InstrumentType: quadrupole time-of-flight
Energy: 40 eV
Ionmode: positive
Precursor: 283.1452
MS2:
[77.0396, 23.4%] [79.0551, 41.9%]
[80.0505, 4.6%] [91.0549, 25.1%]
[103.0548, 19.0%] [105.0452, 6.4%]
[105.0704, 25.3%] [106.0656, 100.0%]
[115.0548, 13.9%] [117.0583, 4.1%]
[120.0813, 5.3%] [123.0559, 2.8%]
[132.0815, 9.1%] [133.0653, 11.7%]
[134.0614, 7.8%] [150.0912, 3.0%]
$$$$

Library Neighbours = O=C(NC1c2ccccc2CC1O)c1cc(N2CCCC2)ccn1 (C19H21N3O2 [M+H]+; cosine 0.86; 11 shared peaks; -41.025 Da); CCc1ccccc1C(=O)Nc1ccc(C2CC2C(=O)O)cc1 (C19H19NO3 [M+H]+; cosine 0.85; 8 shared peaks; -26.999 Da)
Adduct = [M+H]+
Neutral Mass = 282.1368
Formula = C17H18N2O2
Fragments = 106.0656 C7H8N+, 105.0704 C8H9+, 91.0549 C7H7+, 79.0551 C6H7+, 77.0396 C6H5+
Diagnostic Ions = 77.0396 = phenyl
Smiles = O=C(NC1(c2ccccc2)COC1)c1[nH]ccc1C1CC1
